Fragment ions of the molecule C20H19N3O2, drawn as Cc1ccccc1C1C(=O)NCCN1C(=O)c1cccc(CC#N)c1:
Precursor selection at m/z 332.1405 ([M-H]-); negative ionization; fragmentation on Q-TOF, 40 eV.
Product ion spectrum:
strong (>30%): 116.051 [C8H6N-] 159.057 [C9H7N2O-]
medium (5-30%): 185.072 [C11H9N2O-] 172.077 [C11H10NO-] 115.043 [C8H5N-] 263.119 [C17H15N2O-] 146.061 [C9H8NO-] 171.056 [C10H7N2O-] 144.045 [C9H6NO-] 141.045 [C9H5N2-]
weak (<5%): 118.066 [C8H8N-] 183.056 [C11H7N2O-] 187.088 [C11H11N2O-] 158.061 [C10H8NO-] 289.137 [C19H17N2O-] 246.091 [C17H12NO-]
Collision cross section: 183.7
